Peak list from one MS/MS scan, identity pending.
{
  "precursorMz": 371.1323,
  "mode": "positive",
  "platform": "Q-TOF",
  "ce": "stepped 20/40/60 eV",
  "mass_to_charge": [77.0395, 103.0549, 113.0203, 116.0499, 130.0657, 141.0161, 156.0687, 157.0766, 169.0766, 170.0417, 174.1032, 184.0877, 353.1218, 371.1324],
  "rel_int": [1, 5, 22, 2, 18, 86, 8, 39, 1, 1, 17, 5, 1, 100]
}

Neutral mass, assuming [M+H]+: 371.1323 - 1.0073 = 370.1250 Da.
Of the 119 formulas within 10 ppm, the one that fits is C19H16F2N4O2 (+2.4 ppm, RDBE 13).
The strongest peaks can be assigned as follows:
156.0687 C10H8N2+, loss of C9H9F2N2O2
141.0161 C7H3F2O+, loss of C12H14N4O
113.0203 C6H3F2+, loss of C13H14N4O2
Parts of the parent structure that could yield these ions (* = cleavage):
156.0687 *Cc1ccccc1-n1ccnc1
141.0161 *C(=O)c1ccc(F)c(F)c1
113.0203 *c1ccc(F)c(F)c1
The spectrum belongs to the C19H16F2N4O2 compound O=C(CNC(=O)c1ccc(F)c(F)c1)NCc1ccccc1-n1ccnc1.
